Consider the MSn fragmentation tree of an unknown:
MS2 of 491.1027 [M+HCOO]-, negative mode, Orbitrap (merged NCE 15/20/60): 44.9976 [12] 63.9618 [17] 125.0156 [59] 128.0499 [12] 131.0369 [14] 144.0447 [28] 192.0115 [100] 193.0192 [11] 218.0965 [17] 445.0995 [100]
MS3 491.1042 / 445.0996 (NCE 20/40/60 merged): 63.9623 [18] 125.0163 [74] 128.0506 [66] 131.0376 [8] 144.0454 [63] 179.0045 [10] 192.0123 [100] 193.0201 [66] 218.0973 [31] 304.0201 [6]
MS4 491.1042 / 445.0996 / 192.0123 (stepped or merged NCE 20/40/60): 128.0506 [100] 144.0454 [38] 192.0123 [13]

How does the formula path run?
C23H24ClN2O6S-, minus CH2O2 gives C22H22ClN2O4S-, minus C13H16ClNO2 gives C9H6NO2S-
{"formula": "C22H23ClN2O4S", "smiles": "C1COC(CNC(=O)Cn2cc(S(=O)(=O)Cc3ccccc3Cl)c3ccccc32)C1"}
